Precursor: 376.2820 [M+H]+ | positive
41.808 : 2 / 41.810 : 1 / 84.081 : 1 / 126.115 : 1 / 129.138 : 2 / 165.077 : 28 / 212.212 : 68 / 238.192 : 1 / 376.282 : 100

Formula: C19H33N7O
Fragments: 212.212 C12H26N3+, 165.077 C7H9N4O+
Smiles: CC(C)N1CCN(C2CCN(C(=O)NC3CCc4ncnn4C3)CC2)CC1
Instrument: Orbitrap ID-X
Collision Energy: 20% (normalized)
